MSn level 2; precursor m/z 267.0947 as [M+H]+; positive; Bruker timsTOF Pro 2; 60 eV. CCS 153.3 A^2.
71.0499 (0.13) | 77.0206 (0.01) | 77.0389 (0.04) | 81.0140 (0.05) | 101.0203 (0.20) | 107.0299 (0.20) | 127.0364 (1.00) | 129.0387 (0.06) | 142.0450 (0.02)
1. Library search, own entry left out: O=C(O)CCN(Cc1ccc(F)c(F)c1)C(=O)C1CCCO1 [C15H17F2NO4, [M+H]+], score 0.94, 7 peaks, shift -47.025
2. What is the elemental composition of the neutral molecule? C13H12F2N2O2
3. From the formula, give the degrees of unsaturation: 8
4. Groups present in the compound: benzene ring; aryl fluoride
5. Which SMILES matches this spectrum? c1ccc(F)c(Cc2noc(C3CCCO3)n2)c1F
